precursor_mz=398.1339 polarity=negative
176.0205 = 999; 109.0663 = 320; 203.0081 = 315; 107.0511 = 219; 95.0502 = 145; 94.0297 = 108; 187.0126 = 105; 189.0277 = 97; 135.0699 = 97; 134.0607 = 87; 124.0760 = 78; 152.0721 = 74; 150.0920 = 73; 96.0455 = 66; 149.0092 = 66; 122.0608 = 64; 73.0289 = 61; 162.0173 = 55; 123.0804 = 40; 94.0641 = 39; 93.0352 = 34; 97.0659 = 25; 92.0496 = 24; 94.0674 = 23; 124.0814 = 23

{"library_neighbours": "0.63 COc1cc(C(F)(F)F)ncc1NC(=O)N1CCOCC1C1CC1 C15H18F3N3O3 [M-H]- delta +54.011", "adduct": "[M-H]-", "formula": "C18H20F3N3O4", "precursor_ion": "C18H19F3N3O4-", "smiles": "CCc1ccc(C2COCCN2C(=O)Nc2cnc(C(F)(F)F)cc2OC)o1", "instrument": "Bruker timsTOF Pro 2", "collision_energy": "60 eV", "ccs": "193.9"}
